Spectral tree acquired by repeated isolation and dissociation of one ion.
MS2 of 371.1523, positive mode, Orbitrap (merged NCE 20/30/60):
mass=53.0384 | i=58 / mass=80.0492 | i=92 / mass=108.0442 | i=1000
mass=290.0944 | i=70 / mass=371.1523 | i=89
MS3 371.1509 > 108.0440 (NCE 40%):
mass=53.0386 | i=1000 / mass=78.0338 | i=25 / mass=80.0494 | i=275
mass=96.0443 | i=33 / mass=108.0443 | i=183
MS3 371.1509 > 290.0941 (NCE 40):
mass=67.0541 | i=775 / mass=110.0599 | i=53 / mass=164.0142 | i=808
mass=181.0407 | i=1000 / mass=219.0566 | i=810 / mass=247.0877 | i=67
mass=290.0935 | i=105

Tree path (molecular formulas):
C19H20FN4O3+ -(C13H14FN3O2)-> C6H6NO+
C19H20FN4O3+ -(C5H7N)-> C14H13FN3O3+
Q: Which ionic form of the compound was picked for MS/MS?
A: [M+H]+
Q: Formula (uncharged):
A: C19H19FN4O3
Q: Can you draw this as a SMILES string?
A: Cn1cccc1C(=O)N1CCC(n2c(=O)[nH]c3ccc(F)cc3c2=O)CC1
Q: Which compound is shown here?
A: 6-fluoro-3-(1-(1-methyl-1H-pyrrole-2-carbonyl)piperidin-4-yl)quinazoline-2,4(1H,3H)-dione
